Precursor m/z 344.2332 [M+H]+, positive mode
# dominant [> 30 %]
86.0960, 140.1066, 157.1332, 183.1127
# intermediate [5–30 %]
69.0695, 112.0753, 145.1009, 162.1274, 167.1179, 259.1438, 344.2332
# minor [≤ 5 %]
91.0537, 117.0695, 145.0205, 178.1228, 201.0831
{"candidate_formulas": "C20H29N3O2 (-0.2 ppm), C12H31ClFN7O (-1.0 ppm), C10H27F2N9O2 (+1.0 ppm), C15H30ClN7 (+2.3 ppm); 12 CHNOPSFCl formulas within 5 ppm", "formula": "C20H29N3O2", "smiles": "O=C(NCCC(=O)N1CCCCC1)NCC1CCCc2ccccc21", "instrument": "Orbitrap ID-X", "collision_energy": "merged NCE 20/30/60"}
